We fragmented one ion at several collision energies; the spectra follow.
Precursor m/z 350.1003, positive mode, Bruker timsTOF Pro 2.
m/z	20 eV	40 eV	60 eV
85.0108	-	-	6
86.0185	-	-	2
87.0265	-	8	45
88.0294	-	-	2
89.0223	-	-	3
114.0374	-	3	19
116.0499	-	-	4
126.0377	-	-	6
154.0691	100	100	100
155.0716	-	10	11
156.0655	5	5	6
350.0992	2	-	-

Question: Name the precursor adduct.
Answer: [M+H]+
Question: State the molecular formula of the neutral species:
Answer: C16H19N3O2S2
Question: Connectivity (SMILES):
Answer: Cc1nc(C(C)(C)NS(=O)(=O)Cc2cccc(C#N)c2)sc1C
Question: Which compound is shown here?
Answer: 1-(3-cyanophenyl)-N-[2-(4,5-dimethyl-1,3-thiazol-2-yl)propan-2-yl]methanesulfonamide
